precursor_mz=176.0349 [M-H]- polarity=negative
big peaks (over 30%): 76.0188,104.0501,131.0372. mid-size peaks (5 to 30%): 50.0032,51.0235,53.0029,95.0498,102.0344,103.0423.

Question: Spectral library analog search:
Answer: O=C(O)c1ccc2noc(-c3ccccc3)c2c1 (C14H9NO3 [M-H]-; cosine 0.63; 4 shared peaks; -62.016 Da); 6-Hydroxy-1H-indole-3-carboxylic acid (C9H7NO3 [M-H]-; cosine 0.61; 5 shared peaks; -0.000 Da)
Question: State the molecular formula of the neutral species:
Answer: C9H7NO3
Question: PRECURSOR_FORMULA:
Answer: C9H6NO3-
Question: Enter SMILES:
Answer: [nH]1c(C(=O)O)ccc1-c1ccco1
Question: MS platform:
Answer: Orbitrap ID-X
Question: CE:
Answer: NCE 60%
